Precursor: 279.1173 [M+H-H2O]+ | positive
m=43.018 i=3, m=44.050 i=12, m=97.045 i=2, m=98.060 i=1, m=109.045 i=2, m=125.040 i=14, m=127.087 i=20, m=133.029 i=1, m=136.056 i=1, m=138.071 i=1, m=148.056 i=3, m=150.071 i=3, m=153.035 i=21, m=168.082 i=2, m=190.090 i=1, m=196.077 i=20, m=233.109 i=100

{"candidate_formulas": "C11H21FN2O4S (-0.1 ppm), C22H16O (+1.6 ppm), C14H20N2O3S (+3.8 ppm), C10H20N2O8 (-4.7 ppm), C6H16F4N6O3 (-4.8 ppm); 17 CHNOPSFCl formulas within 5 ppm", "formula": "C14H20N2O3S", "rdbe": "6", "instrument": "Orbitrap ID-X", "collision_energy": "30% (normalized)"}
